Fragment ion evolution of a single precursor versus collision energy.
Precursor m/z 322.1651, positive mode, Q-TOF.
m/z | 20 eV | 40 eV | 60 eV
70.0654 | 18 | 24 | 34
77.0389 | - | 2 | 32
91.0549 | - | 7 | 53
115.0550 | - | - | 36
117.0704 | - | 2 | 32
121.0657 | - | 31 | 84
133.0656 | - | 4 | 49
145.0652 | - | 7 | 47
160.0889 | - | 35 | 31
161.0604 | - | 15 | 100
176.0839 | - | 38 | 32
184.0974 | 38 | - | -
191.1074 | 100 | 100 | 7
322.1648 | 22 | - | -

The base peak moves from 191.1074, C12H15O2+, at the lowest energy to 161.0604, C10H9O2+, at the highest.
ADDUCT: [M+H]+
FRAGMENTS: 191.1074 C12H15O2+; 184.0974 C9H14NO3+; 176.0839 C11H12O2+; 161.0604 C10H9O2+; 160.0889 C11H12O+; 145.0652 C10H9O+; 133.0656 C9H9O+; 121.0657 C8H9O+
FORMULA: C17H23NO5
SMILES: COc1ccc(C2CCCN2C(=O)C2COCCO2)c(OC)c1
NAME: 2-(2,4-dimethoxyphenyl)-1-(1,4-dioxane-2-carbonyl)pyrrolidine
